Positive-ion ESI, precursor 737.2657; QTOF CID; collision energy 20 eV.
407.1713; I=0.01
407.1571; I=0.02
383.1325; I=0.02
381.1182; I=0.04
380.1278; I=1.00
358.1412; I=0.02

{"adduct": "[2M+Na]+", "neutral_mass": "357.1376", "formula": "C20H20FNO4"}
